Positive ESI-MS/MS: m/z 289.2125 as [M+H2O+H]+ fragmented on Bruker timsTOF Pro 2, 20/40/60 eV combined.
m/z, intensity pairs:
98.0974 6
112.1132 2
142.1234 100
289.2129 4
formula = C14H26N2O3
smiles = CC1CC(N(C)CC2CCN(CCO)CC2)C(=O)O1
